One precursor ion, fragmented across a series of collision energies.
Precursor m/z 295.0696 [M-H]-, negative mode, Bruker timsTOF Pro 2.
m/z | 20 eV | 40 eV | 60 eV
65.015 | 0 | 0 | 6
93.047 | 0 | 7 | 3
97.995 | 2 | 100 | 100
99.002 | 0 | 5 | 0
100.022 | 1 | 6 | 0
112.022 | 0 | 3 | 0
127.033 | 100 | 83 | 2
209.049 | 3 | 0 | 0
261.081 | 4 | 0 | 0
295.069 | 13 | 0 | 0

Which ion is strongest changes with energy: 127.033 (C5H7N2S-) at the low end, 97.995 (C3H2N2S-) at the high end.
{"fragments": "127.033 C5H7N2S-, 97.995 C3H2N2S-", "formula": "C12H16N4OS2", "smiles": "CCc1cnc(NC(=O)NCc2nc(C)c(C)s2)s1"}
